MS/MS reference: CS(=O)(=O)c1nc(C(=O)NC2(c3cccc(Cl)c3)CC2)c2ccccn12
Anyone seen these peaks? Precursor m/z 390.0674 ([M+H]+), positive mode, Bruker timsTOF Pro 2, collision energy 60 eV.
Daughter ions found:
Tall: [104.0378 / 116.0378 / 117.0454 / 144.0326 / 145.0403 / 223.0180]
Medium: [78.0352 / 78.9859 / 90.0350 / 104.0500 / 105.0456 / 115.0553 / 116.0623 / 131.0618]
Short: [89.0270 / 119.0376 / 174.0671]
